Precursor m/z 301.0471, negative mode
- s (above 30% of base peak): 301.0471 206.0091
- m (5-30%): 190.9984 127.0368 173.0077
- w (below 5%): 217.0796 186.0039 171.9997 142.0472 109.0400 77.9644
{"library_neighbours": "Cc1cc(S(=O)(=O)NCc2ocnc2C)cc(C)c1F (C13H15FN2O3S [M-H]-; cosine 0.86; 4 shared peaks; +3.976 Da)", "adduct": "[M-H]-", "candidate_formulas": "C10H6F4N6O (+1.5 ppm), C12H12F2N2O3S (+2.3 ppm), C10H14F4N2S2 (+3.1 ppm), C12H15O7P (-3.9 ppm); 66 CHNOPSFCl formulas within 10 ppm", "formula": "C12H12F2N2O3S", "smiles": "Cc1cc(CNS(=O)(=O)c2cc(F)c(C)cc2F)on1", "instrument": "Bruker timsTOF Pro 2", "collision_energy": "20 eV", "ccs": "164.1"}
